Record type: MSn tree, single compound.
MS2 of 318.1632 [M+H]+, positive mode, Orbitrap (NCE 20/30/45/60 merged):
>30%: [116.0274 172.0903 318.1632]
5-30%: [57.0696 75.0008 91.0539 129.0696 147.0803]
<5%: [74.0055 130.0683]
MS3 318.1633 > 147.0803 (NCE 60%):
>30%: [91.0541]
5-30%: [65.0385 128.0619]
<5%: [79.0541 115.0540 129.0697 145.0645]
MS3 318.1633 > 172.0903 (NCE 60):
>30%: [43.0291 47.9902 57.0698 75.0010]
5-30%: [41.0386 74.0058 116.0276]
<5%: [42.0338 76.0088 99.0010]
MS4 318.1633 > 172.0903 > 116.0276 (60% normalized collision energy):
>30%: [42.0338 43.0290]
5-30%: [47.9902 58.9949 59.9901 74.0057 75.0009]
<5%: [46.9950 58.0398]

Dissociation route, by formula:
C17H24N3OS+ -(C7H13N3S)-> C10H11O+
C17H24N3OS+ -(C10H10O)-> C7H14N3S+ -(C4H8)-> C3H6N3S+
- Formula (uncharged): C17H23N3OS
- State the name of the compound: N-[5-(2,2-dimethylpropyl)-1,3,4-thiadiazol-2-yl]-4-phenylbutanamide
- Structure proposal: CC(C)(C)Cc1nnc(NC(=O)CCCc2ccccc2)s1
